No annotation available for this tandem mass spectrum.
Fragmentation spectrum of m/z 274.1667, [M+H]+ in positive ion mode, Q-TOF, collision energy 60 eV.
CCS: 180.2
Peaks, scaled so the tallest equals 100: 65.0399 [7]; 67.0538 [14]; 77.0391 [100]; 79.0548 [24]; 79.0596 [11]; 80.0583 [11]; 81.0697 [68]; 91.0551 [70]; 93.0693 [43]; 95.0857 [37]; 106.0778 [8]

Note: [M+H]+ assumed; M = 274.1667 - 1.0073 = 273.1594 Da.
Filtering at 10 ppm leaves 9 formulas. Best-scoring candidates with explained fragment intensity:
C14H19N5O +1.7 ppm, 97%
C11H20FN5O2 -2.5 ppm, 97%
C12H24N3O2P -4.4 ppm, 94%
Parsimony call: C14H19N5O (+1.7 ppm, RDBE 8) beats C11H20FN5O2, which covers the fragments equally but needs more heteroatom kinds.
Major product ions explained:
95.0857 C7H11+, loss of C7H9N5O
93.0693 C7H9+, loss of C7H11N5O
91.0551 C7H7+, loss of C7H13N5O
81.0697 C6H9+, loss of C8H11N5O
79.0548 C6H7+, loss of C8H13N5O
77.0391 C6H5+, loss of C8H15N5O
67.0538 C5H7+, loss of C9H13N5O
The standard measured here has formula C14H19N5O and structure N#Cc1ncn(CC(=O)NC2CC2C2CCCCC2)n1.
